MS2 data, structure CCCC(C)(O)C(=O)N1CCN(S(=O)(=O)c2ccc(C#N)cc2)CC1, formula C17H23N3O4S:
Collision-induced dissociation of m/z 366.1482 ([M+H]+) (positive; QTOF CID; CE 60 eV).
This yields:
<peaks>
102.035 -- 1.00 C7H4N+;
85.077 -- 0.49 C4H9N2+;
130.041 -- 0.25;
97.076 -- 0.05 C5H9N2+;
87.080 -- 0.05 C5H11O+;
120.044 -- 0.03;
93.059 -- 0.03 C6H7N+;
75.024 -- 0.03 C6H3+;
105.069 -- 0.03;
126.129 -- 0.03 C8H16N+;
98.059 -- 0.03 C5H8NO+;
112.064 -- 0.02 C5H8N2O+;
122.008 -- 0.02;
134.053 -- 0.02;
78.044 -- 0.02
</peaks>
